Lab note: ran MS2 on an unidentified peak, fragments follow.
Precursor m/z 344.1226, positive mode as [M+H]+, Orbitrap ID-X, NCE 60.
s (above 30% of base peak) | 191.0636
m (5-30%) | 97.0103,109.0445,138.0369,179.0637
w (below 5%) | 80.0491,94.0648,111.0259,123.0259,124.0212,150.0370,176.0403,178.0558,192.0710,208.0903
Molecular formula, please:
C18H18FN3OS
Q: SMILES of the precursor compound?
Cn1cc(-c2cccs2)nc1CCNC(=O)Cc1ccc(F)cc1
